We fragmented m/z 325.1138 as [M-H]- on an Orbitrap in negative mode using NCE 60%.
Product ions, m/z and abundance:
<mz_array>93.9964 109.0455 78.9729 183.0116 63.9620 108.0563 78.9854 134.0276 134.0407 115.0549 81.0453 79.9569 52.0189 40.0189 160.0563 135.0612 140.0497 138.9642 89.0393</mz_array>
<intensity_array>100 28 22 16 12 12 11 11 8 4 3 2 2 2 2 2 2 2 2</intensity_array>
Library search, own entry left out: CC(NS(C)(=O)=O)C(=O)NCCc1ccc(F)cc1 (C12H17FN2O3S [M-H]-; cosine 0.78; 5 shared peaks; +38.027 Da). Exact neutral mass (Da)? 326.1213. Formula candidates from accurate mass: C14H19FN4O2S (-0.6 ppm), C12H22O10 (-0.7 ppm), C12H21F2N2O4P (+1.2 ppm), C17H18N4OS (+2.9 ppm), C9H22N6O3S2 (+4.9 ppm); 26 CHNOPSFCl formulas within 5 ppm. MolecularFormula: C14H19FN4O2S. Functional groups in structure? sulfonamide; benzene ring; aryl fluoride. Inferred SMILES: Cc1cc(F)ccc1Cn1cc(C(C)(C)NS(C)(=O)=O)nn1.
